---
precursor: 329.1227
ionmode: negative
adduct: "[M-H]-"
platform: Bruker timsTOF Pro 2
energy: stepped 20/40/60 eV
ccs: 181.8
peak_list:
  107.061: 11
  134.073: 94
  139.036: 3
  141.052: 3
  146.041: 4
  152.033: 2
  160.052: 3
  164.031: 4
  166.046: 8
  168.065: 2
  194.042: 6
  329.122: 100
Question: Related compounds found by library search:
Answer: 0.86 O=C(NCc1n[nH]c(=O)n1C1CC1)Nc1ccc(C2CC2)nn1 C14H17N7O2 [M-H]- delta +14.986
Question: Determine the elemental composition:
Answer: C17H16F2N4O
Question: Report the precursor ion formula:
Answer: C17H15F2N4O-
Question: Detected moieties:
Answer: urea; benzene ring; pyrimidine; aryl fluoride
Question: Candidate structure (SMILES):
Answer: O=C(Nc1cnc(C2CC2)nc1)N1CCc2c(F)cc(F)cc2C1
